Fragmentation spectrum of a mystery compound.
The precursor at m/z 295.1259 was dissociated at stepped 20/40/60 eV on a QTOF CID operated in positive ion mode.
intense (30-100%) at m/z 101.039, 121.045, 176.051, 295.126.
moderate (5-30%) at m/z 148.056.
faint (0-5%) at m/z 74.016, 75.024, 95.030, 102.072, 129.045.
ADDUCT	[M+H]+
FORMULA	C15H16F2N2O2
SMILES	OCC1CC(F)CN1Cc1coc(-c2ccc(F)cc2)n1
